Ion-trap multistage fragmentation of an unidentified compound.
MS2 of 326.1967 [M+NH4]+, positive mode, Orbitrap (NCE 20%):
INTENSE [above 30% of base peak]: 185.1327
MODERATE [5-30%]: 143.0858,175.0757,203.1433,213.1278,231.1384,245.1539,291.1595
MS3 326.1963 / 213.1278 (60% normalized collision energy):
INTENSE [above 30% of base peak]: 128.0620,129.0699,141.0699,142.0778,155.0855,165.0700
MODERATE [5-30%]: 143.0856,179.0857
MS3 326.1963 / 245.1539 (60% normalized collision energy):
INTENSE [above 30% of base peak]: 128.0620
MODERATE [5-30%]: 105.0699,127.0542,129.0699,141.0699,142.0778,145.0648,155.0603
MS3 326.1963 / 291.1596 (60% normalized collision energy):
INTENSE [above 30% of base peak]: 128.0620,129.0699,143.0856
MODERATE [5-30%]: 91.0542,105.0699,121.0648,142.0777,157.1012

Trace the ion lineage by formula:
C17H28NO5+, minus C2H11NO4 gives C15H17O+
C17H28NO5+, minus CH7NO3 gives C16H21O2+
C17H28NO5+, minus H5NO gives C17H23O4+
Question: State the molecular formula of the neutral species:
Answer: C17H24O5
Question: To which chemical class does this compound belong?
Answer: Terpene lactones
Question: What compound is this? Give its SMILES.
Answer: C=C1C(=O)OC2CC(C)=C(C(C)CCCOC(C)=O)C(O)C12
Question: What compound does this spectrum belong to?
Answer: Inulicin
Question: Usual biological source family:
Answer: Asteraceae
